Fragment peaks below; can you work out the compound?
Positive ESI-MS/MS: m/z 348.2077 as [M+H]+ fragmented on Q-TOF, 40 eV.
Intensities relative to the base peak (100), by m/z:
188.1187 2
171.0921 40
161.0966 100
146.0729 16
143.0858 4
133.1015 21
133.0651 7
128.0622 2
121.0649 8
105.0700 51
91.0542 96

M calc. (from [M+H]+): 348.2077 - 1.0073 = 347.2004 Da
Accurate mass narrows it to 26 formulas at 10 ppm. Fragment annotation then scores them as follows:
C19H26FN3O2 -1.4 ppm, 100%
C22H25N3O +1.9 ppm, 100%
C19H29N3OS -7.8 ppm, 100%
Rather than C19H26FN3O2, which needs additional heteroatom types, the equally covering C22H25N3O is selected (+1.9 ppm, RDBE 12).
Interpretation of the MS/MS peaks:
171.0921 C11H11N2+, loss of C11H15NO
161.0966 C11H13O+, loss of C11H13N3
146.0729 C8H8N3+, loss of C14H18O
133.1015 C10H13+, loss of C12H13N3O
121.0649 C8H9O+, loss of C14H17N3
105.0700 C8H9+, loss of C14H17N3O
91.0542 C7H7+, loss of C15H19N3O; benzyl/tropylium
Annotation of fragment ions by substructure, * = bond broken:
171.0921 *Cc1nccn1Cc1ccccc1
161.0966 *C1CCCOc2c(C)cccc21
121.0649 *COc1c(*)cccc1C
91.0542 *Cc1ccccc1
Hence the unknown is c1(CNC2CCCOc3c(C)cccc32)nccn1Cc1ccccc1, corresponding to C22H25N3O.
